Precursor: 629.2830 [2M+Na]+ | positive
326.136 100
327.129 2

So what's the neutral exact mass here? 303.1471. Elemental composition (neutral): C17H21NO4. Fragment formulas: 326.136 C17H21NNaO4+. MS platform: Bruker timsTOF Pro 2. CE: 20 eV. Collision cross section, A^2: 232.4.
